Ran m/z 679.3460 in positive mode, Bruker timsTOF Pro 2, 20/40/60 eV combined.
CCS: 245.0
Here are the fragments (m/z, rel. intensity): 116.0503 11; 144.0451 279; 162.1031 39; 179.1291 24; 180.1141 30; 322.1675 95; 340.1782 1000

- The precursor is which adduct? [2M+H]+
- Monoisotopic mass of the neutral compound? 339.1695
- what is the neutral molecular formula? C18H21N5O2
- Main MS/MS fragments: 340.1782 C18H22N5O2+; 322.1675 C18H20N5O+; 162.1031 C9H12N3+; 144.0451 C9H6NO+
- Suggested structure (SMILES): OC1CC(c2nncn2C)CC1CNC(=O)c1cccc2[nH]ccc12
